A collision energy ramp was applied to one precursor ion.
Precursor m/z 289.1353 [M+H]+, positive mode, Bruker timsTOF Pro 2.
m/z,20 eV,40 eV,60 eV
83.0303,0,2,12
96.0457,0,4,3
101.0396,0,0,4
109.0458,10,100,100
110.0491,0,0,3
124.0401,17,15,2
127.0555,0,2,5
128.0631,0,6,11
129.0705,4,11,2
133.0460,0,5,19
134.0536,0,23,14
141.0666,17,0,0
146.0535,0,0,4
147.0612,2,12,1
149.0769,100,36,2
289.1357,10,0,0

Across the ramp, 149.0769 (C10H10F+) is the base peak at the low end and 109.0458 (C7H6F+) at the high end.
- Product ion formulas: 149.0769 C10H10F+, 147.0612 C10H8F+, 141.0666 C6H9N2O2+, 134.0536 C9H7F+, 133.0460 C9H6F+, 124.0401 C6H6NO2+, 109.0458 C7H6F+
- From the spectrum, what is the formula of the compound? C16H17FN2O2
- Molecular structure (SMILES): CCc1nc(C(=O)NC2CC(c3ccccc3F)C2)co1
